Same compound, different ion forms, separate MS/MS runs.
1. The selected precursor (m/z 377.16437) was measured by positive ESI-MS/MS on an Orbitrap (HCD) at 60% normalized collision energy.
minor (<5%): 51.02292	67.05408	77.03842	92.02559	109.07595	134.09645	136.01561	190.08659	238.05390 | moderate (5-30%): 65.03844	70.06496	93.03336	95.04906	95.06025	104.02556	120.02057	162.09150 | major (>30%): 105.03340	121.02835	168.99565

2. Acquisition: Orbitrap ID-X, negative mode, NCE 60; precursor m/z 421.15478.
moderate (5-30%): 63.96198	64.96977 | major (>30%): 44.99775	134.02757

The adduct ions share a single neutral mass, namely 376.1571 from 377.16437 as [M+H]+; 376.1566 from 421.15478 as [M+HCOO]-.
1. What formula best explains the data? C18H24N4O3S
2. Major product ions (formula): from the [M+HCOO]- precursor, 134.02757 C4H8NO2S-; 64.96977 HO2S-; 63.96198 O2S-
3. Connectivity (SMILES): c1ccc(S(=O)(=O)N2CCCC2)cc1C(=O)NCCCc1cnn(C)c1
